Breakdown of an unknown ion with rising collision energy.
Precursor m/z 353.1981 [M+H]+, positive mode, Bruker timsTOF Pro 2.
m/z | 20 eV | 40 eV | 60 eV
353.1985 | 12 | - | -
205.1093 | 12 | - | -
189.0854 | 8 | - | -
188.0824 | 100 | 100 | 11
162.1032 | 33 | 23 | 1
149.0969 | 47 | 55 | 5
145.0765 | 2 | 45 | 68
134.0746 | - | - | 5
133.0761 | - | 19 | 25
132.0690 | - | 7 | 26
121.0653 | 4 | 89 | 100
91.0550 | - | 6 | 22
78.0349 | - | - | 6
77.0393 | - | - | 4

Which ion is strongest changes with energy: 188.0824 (C10H10N3O+) at the low end, 121.0653 (C8H9O+) at the high end.
fragments: 205.1093 C10H13N4O+, 188.0824 C10H10N3O+, 162.1032 C9H12N3+, 149.0969 C10H13O+, 145.0765 C9H9N2+, 133.0761 C8H9N2+, 132.0690 C8H8N2+, 121.0653 C8H9O+
formula: C20H24N4O2
smiles: CCC(NC(=O)NCCc1cn2ccccc2n1)c1ccc(OC)cc1
name: 3-(2-{imidazo[1,2-a]pyridin-2-yl}ethyl)-1-[1-(4-methoxyphenyl)propyl]urea
